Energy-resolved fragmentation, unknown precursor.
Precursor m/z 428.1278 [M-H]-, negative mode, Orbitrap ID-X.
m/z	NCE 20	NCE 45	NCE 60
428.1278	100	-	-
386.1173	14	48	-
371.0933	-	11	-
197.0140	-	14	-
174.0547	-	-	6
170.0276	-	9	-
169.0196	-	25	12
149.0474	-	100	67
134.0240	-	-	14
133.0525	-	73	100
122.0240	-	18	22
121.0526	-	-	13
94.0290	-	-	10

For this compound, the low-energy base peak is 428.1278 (C21H22N3O5S-) and the high-energy base peak is 133.0525 (C8H7NO-).
Major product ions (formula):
386.1173 C19H20N3O4S-, 197.0140 C8H7NO3S-, 169.0196 C7H7NO2S-, 149.0474 C8H7NO2-, 133.0525 C8H7NO-, 121.0526 C7H7NO-, 94.0290 C5H4NO-
Which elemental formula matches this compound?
C21H23N3O5S
To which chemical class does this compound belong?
Benzene and substituted derivatives
What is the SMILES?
COc1ccc2c(c1)C1(CCN(S(=O)(=O)c3ccc(NC(C)=O)cc3)C1)C(=O)N2C
Identified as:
N-[4-({5-METHOXY-1-METHYL-2-OXO-1,2-DIHYDROSPIRO[INDOLE-3,3'-PYRROLIDIN]-1'-YL}SULFONYL)PHENYL]ACETAMIDE
